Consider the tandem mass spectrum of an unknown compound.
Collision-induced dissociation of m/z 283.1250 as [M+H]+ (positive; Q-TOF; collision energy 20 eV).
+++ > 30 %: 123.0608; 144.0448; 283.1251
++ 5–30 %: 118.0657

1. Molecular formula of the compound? C17H15FN2O
2. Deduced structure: Cc1cc(CNC(=O)c2ccc3cc[nH]c3c2)ccc1F
